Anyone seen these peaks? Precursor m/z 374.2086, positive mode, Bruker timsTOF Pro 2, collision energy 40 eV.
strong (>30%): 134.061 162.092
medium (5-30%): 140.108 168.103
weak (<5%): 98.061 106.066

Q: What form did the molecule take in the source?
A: [M+H]+
Q: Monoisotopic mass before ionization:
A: 373.2002
Q: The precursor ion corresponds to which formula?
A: C20H28N3O4+
Q: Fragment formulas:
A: 168.103 C9H14NO2+; 162.092 C10H12NO+; 140.108 C8H14NO+; 134.061 C8H8NO+
Q: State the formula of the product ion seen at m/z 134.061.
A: C8H8NO+
Q: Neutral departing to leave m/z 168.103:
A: C11H14N2O2
Q: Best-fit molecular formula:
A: C20H27N3O4
Q: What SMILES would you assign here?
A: O=C(NC1CCCOC1c1ccncc1)C1CCC(C(=O)N2CCCC2)O1
